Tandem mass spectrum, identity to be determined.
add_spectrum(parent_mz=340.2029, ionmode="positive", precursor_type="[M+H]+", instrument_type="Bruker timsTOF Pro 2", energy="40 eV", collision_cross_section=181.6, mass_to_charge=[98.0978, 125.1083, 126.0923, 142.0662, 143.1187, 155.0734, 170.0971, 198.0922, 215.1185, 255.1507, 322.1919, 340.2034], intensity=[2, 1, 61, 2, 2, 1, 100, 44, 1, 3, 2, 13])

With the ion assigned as [M+H]+, the free molecule has mass 340.2029 - 1.0073 = 339.1956.
A 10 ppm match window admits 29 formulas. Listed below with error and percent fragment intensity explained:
C11H27FN7O2P +2.5 ppm, 98%
C20H25N3O2 +2.8 ppm, 99%
C10H23F2N9O2 +4.0 ppm, 98%
C13H22FN9O +7.3 ppm, 79%
Top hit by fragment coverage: C20H25N3O2 [+2.8 ppm, RDBE 10]
Breaking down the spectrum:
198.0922 C13H12NO+, loss of C7H14N2O
170.0971 C12H12N+, loss of C8H14N2O2
126.0923 C7H12NO+, loss of C13H14N2O
Hence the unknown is Cc1nc2ccccc2c(C)c1CC(=O)NC(C)CN1CCCC1=O, corresponding to C20H25N3O2.
